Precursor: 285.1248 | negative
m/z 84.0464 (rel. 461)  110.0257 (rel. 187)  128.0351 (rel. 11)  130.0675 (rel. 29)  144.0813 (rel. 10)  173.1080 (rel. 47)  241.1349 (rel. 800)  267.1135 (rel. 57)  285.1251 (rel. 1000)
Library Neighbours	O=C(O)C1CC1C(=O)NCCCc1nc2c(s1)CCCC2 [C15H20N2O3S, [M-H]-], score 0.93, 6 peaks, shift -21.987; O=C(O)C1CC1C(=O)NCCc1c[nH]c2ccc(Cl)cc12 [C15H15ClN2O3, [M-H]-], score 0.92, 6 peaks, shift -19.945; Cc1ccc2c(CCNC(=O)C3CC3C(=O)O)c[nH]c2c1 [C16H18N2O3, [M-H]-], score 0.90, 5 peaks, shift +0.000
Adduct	[M-H]-
Formula	C16H18N2O3
Neutral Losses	H2O (water) to 267.1135, CO2 (carbon dioxide) to 241.1349
Rdbe	9
Groups	carboxylic acid, amide, benzene ring, indole
Smiles	Cc1cccc2[nH]cc(CCNC(=O)C3CC3C(=O)O)c12
Instrument	Bruker timsTOF Pro 2
Collision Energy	stepped 20/40/60 eV
Ccs	164.0
